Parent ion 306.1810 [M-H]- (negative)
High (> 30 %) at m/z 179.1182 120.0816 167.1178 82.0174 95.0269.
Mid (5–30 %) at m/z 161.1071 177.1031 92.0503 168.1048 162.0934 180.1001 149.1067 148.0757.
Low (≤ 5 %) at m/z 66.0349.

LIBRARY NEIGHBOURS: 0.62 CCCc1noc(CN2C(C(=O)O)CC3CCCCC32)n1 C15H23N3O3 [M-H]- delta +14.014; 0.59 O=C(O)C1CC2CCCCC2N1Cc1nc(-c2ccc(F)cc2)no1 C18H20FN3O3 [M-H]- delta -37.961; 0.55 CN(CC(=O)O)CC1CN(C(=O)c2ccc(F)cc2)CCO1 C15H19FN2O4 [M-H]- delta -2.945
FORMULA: C16H25N3O3
SMILES: CC(C)Cc1noc(CN2C(C(=O)O)CC3CCCCC32)n1
INSTRUMENT: Bruker timsTOF Pro 2
COLLISION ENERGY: 40 eV
CCS: 183.2
